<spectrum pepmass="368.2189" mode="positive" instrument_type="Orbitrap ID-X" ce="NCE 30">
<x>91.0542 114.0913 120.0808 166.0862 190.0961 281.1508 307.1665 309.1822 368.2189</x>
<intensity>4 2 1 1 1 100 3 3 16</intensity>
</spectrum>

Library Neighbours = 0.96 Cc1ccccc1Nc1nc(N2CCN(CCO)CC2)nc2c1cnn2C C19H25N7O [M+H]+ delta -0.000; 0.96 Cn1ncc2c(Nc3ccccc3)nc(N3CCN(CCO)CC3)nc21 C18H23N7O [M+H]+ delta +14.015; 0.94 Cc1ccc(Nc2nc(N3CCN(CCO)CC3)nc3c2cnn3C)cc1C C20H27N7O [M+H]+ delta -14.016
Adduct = [M+H]+
Neutral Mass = 367.2121
Candidate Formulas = C19H25N7O (-1.2 ppm), C21H28F3NO (-1.8 ppm), C21H34ClNS (+4.3 ppm); 20 CHNOPSFCl formulas within 5 ppm
Formula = C19H25N7O
Fragments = 307.1665 C17H19N6+; 281.1508 C15H17N6+; 91.0542 C7H7+
Smiles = Cn1ncc2c(NCc3ccccc3)nc(N3CCN(CCO)CC3)nc21
